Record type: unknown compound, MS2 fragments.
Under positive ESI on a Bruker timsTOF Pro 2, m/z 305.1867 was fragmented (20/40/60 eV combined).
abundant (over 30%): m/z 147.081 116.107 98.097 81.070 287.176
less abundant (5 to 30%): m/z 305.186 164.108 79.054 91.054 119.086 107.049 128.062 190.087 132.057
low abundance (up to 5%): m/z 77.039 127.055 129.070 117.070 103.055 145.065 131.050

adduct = [M+H]+
formula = C17H24N2O3
smiles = O=C(NCCc1ccc2c(c1)CCO2)NCC1CCCC1O
name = 1-[2-(2,3-dihydro-1-benzofuran-5-yl)ethyl]-3-[(2-hydroxycyclopentyl)methyl]urea
